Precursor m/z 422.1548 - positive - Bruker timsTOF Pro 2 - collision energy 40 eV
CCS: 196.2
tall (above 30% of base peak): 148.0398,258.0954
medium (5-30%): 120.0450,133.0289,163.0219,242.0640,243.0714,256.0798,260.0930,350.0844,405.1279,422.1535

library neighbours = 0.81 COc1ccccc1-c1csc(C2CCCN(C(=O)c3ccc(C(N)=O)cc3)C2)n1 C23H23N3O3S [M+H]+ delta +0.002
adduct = [M+H]+
candidate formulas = C23H23N3O3S (+3.6 ppm), C14H33Cl2N5OS2 (-6.7 ppm), C15H28ClF3N3O3P (-8.0 ppm); 170 CHNOPSFCl formulas within 10 ppm
formula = C23H23N3O3S
fragments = 405.1279 C23H21N2O3S+, 258.0954 C15H16NOS+, 148.0398 C8H6NO2+
groups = amide, methoxy, benzene ring, piperidine, thiazole
smiles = COc1ccccc1-c1csc(C2CCCN(C(=O)c3cccc(C(N)=O)c3)C2)n1
